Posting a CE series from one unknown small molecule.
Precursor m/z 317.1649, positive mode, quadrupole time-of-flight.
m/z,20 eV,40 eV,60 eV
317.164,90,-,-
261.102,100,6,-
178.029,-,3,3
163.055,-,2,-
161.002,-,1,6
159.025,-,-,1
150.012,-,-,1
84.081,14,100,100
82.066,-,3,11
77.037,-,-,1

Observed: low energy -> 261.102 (C9H17N4O3S+) base peak; high energy -> 84.081 (C5H10N+) base peak.
adduct: [M+H]+
fragments: 261.102 C9H17N4O3S+, 84.081 C5H10N+, 82.066 C5H8N+
formula: C13H24N4O3S
smiles: Cc1onc(N)c1S(=O)(=O)NC1CCN(C(C)(C)C)CC1
